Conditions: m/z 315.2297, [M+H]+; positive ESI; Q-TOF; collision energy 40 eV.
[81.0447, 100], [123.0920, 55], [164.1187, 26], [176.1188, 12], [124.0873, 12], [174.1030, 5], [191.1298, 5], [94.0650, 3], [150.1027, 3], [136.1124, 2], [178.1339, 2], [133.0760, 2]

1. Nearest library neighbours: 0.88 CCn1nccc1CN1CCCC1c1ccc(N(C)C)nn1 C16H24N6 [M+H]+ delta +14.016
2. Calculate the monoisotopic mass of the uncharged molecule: 314.2219
3. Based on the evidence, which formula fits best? C17H26N6
4. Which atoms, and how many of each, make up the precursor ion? C17H27N6+
5. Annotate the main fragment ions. 191.1298 C10H15N4+; 176.1188 C10H14N3+; 174.1030 C10H12N3+; 164.1187 C9H14N3+; 124.0873 C6H10N3+; 123.0920 C7H11N2+; 94.0650 C6H8N+; 81.0447 C4H5N2+
6. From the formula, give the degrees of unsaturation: 8
7. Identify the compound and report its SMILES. CC(C)n1nccc1CN1CCCC1c1ccc(N(C)C)nn1
